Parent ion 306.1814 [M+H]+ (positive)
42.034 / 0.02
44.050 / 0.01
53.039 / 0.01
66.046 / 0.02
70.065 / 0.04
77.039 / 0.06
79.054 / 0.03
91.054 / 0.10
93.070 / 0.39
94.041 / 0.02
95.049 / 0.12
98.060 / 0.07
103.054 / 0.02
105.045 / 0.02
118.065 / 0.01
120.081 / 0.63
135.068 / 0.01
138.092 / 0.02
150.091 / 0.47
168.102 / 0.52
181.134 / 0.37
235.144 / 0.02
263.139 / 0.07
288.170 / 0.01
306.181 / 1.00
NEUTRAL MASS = 305.1739
FORMULA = C16H23N3O3
PRECURSOR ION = C16H24N3O3+
SMILES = COc1c(C)cnc(CN(C)C(=O)C2CC(=O)N(C)C2)c1C
INSTRUMENT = Orbitrap ID-X
COLLISION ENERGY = NCE 20/30/60 merged
